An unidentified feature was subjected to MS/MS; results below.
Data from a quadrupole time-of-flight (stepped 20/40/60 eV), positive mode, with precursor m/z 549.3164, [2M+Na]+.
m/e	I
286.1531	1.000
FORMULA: C14H21N3O2
SMILES: C(CC)C1(C(=O)N(C)Cc2noc(C3CC3)n2)CC1
